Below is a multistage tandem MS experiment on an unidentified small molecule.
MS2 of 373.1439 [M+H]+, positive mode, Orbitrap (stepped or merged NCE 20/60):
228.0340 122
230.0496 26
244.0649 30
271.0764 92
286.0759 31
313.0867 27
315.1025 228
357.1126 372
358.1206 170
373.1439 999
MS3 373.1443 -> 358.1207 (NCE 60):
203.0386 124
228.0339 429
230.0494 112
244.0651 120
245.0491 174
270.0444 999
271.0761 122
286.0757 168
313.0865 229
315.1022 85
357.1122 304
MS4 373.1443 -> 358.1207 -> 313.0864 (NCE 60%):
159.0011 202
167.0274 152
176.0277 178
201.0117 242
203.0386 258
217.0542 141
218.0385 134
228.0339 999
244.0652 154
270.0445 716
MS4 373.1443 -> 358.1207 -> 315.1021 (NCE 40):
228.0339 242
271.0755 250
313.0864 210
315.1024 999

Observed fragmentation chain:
C17H21N6O2S+ -(CH3)-> C16H18N6O2S+ -(C2H5O)-> C14H13N6OS+
C17H21N6O2S+ -(CH3)-> C16H18N6O2S+ -(C2H3O)-> C14H15N6OS+
- Formula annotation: C17H20N6O2S
- Identify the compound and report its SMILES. CC(C)(O)c1cc2nc(-c3cnc(N)nc3)nc(N3CCOCC3)c2s1
